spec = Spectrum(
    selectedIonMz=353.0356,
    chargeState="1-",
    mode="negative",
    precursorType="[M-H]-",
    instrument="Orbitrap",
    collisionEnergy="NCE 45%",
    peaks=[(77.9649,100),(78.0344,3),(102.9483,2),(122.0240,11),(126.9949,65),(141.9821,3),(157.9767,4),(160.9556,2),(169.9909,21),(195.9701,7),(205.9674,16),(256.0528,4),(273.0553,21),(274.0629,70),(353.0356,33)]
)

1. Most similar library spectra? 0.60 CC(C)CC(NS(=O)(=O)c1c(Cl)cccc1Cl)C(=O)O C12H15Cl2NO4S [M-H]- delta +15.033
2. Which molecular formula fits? C15H15ClN2O4S
3. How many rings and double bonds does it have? 9
4. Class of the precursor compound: Benzenoids > Benzene and substituted derivatives > Anilides
5. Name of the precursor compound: Xipamide
6. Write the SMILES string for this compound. Cc1cccc(C)c1NC(=O)c1cc(S(N)(=O)=O)c(Cl)cc1O
